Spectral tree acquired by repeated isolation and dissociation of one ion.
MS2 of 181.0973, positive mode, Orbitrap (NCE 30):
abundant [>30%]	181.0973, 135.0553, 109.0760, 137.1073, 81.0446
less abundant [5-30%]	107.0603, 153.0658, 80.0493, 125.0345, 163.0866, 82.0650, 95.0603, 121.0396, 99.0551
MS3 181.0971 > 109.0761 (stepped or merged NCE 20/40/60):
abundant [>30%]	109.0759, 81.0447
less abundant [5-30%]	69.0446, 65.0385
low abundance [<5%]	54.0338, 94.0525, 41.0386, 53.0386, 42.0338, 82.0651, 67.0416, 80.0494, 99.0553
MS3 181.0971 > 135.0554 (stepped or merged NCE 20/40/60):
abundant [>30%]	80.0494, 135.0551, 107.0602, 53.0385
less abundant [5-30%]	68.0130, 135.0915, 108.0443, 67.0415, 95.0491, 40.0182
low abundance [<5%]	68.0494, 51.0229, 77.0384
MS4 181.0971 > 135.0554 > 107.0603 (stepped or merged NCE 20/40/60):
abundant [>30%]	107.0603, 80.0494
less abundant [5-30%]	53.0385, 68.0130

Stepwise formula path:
C9H13N2O2+ -(C3H4O2)-> C6H9N2+
C9H13N2O2+ -(C2H6O)-> C7H7N2O+ -(CO)-> C6H7N2+
1. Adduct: [M+H]+
2. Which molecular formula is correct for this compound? C9H12N2O2
3. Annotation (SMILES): CCn1ncc(C(=O)O)c1C1CC1
